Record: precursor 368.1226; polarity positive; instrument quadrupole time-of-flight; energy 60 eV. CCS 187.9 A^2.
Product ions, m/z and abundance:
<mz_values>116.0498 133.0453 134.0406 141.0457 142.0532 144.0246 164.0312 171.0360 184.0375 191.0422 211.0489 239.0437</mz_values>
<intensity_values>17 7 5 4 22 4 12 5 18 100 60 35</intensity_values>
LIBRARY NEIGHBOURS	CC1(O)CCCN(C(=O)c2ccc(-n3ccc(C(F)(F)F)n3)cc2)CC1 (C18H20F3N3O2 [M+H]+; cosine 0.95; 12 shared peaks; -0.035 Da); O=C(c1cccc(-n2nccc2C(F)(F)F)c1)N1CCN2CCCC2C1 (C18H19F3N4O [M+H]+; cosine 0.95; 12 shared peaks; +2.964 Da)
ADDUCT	[M+H]+
CANDIDATE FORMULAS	C17H16F3N3O3 (+2.6 ppm), C14H23ClFN3O3S (+5.6 ppm), C16H24ClF2NO2S (-8.5 ppm), C23H14FN3O (+8.8 ppm); 105 CHNOPSFCl formulas within 10 ppm
FORMULA	C17H16F3N3O3
FRAGMENTS	239.0437 C11H6F3N2O+; 211.0489 C10H6F3N2+; 116.0498 C8H6N+
SMILES	C1CCN(C(=O)c2ccc(-n3ccc(C(F)(F)F)n3)cc2)C(C(=O)O)C1
